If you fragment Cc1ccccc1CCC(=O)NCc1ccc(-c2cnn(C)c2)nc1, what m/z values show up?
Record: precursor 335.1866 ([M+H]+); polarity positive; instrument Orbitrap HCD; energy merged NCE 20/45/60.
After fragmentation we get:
105.0695 9 C8H9+
119.0852 2 C9H11+
131.0601 3 C8H7N2+
143.0601 9 C9H7N2+
145.0757 4 C9H9N2+
172.0867 62 C10H10N3+
173.0946 6 C10H11N3+
187.0977 15 C10H11N4+
189.1134 5 C10H13N4+
335.1867 100 C20H23N4O+
